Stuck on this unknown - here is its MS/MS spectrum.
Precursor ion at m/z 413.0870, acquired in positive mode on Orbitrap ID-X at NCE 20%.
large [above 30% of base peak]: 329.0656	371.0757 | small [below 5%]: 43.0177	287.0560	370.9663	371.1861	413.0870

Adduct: [M+H]+
Neutral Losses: C2H2O (ketene) to 371.0757
Formula: C21H16O9
Class: Phenylpropanoids and polyketides / Flavonoids
Smiles: c1c(OC(C)=O)cc(O)c2c(=O)c(OC(C)=O)c(-c3ccc(OC(C)=O)cc3)oc12
Name: 3,7,4'-Tri-O-Acetyl Kaempferol
